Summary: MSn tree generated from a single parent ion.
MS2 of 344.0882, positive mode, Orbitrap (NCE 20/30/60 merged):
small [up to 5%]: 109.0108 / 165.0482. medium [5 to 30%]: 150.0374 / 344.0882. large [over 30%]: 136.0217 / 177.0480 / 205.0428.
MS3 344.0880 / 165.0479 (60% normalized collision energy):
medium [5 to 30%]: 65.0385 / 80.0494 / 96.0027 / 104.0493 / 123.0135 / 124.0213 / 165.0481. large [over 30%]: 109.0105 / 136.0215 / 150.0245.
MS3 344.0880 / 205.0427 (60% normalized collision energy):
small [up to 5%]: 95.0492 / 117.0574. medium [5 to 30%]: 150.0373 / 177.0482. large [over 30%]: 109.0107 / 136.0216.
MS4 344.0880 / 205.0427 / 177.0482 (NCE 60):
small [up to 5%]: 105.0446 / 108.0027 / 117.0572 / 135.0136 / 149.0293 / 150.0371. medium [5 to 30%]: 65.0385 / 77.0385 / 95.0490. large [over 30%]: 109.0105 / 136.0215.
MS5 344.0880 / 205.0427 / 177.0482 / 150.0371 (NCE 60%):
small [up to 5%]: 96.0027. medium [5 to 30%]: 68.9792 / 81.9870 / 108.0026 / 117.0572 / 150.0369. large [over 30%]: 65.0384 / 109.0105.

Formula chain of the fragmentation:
C17H18N3OS2+, minus C9H9NOS gives C8H9N2S+
C17H18N3OS2+, minus C7H9NS gives C10H9N2OS+, minus CO gives C9H9N2S+, minus CHN gives C8H8NS+
ADDUCT: [M+H]+
FORMULA: C17H17N3OS2
SMILES: CSc1ccccc1NC(=O)CN(C)c1nc2ccccc2s1
